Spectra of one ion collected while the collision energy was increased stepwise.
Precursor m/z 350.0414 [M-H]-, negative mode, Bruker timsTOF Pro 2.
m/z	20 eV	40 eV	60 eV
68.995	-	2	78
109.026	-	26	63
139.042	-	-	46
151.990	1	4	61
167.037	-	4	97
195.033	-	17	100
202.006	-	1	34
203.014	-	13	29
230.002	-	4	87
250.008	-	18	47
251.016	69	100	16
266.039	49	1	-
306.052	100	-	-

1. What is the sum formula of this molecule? C14H13ClF3NO4
2. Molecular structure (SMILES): COc1cc(C(=O)N2CCC(C(=O)O)(C(F)(F)F)C2)ccc1Cl
3. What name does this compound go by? 1-(4-chloro-3-methoxybenzoyl)-3-(trifluoromethyl)pyrrolidine-3-carboxylic acid
